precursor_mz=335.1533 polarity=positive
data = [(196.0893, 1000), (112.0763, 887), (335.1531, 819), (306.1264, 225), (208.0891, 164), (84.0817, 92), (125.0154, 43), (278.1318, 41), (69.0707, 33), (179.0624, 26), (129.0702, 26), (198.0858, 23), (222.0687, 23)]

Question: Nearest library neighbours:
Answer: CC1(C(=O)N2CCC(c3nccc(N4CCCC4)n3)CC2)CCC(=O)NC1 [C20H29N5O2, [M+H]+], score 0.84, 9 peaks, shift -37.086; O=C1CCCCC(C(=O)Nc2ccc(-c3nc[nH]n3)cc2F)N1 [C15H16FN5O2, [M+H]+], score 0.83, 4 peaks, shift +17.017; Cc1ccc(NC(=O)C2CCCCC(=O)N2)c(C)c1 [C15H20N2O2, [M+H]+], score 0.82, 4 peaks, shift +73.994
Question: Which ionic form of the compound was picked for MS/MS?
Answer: [M+H]+
Question: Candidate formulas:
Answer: C11H25F2N2O5P (-2.7 ppm), C18H23ClN2O2 (+3.6 ppm), C13H21ClF2N6 (-7.2 ppm); 52 CHNOPSFCl formulas within 10 ppm
Question: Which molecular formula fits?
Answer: C18H23ClN2O2
Question: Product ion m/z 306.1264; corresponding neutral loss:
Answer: CH3N
Question: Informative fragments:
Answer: 125.0154 = chlorobenzyl, 84.0817 = tetrahydropyridinium (piperidine type)
Question: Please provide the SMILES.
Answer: C1(=O)CCC(C)(C(=O)N2CCC(c3cccc(Cl)c3)CC2)CN1
Question: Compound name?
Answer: 5-[4-(3-chlorophenyl)piperidine-1-carbonyl]-5-methylpiperidin-2-one
Question: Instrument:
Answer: Bruker timsTOF Pro 2
Question: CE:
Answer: stepped 20/40/60 eV
Question: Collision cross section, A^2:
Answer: 182.8
